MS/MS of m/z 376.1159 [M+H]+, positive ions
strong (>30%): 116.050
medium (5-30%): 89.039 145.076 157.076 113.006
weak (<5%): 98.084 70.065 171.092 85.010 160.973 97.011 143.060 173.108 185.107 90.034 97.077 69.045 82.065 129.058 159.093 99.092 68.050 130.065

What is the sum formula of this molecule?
C18H21N3O2S2
Molecular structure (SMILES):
Cc1ccc(S(=O)(=O)N2CCCN(Cc3ccc(C#N)cc3)CC2)s1
Identity:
4-({4-[(5-methylthiophen-2-yl)sulfonyl]-1,4-diazepan-1-yl}methyl)benzonitrile
Which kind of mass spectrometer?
Bruker timsTOF Pro 2
CE:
60 eV
Collision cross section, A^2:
189.3
